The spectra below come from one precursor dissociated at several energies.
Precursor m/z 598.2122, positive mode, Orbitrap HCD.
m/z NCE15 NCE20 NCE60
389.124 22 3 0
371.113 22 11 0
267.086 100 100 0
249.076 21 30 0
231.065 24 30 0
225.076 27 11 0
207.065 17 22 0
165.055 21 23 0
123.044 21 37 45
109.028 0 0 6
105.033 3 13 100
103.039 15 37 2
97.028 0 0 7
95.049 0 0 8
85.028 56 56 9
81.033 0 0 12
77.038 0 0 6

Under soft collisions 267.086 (C13H15O6+) leads; under hard collisions 105.033 (C7H5O+) leads.
1. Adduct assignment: [M+NH4]+
2. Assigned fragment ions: 389.124 C20H21O8+, 371.113 C20H19O7+, 267.086 C13H15O6+, 249.076 C13H13O5+, 231.065 C13H11O4+, 225.076 C11H13O5+, 207.065 C11H11O4+, 165.055 C9H9O3+
3. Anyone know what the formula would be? C27H32O14
4. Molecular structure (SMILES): O=C(OCC1OC(Oc2ccc(O)cc2COC(=O)C2(O)C(O)CCC(O)C2O)C(O)C(O)C1O)c1ccccc1
